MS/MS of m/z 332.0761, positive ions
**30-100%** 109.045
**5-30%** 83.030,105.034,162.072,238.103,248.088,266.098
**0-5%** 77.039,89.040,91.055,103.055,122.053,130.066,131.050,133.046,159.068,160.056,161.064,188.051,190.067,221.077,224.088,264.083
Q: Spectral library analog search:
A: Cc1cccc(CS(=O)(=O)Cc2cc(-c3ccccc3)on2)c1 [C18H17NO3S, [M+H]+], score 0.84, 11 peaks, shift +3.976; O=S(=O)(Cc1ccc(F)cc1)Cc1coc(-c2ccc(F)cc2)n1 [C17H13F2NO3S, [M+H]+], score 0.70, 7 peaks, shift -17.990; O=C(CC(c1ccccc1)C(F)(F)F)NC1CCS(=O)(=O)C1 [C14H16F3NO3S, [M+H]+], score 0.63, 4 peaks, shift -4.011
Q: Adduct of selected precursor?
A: [M+H]+
Q: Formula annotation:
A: C17H14FNO3S
Q: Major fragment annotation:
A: 130.066 C9H8N+, 109.045 C7H6F+
Q: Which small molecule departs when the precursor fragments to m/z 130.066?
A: C8H7FO3S
Q: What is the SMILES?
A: O=S(=O)(Cc1cccc(F)c1)Cc1cc(-c2ccccc2)on1
Q: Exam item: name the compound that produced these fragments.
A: 3-{[(3-fluorophenyl)methanesulfonyl]methyl}-5-phenyl-1,2-oxazole
Q: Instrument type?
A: Bruker timsTOF Pro 2
Q: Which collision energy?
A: 40 eV
Q: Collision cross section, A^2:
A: 169.5
